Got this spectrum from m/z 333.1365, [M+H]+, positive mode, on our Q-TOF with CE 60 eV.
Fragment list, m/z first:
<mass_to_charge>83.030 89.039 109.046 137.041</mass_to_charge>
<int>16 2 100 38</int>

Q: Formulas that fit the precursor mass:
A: C16H17FN4O3 (+2.3 ppm), C17H26Cl2O2 (-5.3 ppm), C15H21FO7 (+6.3 ppm), C13H21FN4O3S (-7.9 ppm); 67 CHNOPSFCl formulas within 10 ppm
Q: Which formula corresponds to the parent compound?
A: C16H17FN4O3
Q: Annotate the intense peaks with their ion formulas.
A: 137.041 C8H6FO+, 109.046 C7H6F+
Q: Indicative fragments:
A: 109.046 = fluorobenzyl
Q: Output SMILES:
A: Cc1cc(F)ccc1C(=O)N1CC2COCC2(c2nnc(N)o2)C1
